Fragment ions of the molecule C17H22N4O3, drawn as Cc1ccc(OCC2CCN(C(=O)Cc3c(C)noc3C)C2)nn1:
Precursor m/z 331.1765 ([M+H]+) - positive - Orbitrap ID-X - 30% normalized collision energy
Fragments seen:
dominant, > 30 %: [84.0807	221.1286]
intermediate, 5–30 %: [194.1288	110.0599	331.1762	138.0549]
minor, ≤ 5 %: [111.0552	56.0495	165.1021	177.1022	176.1183]
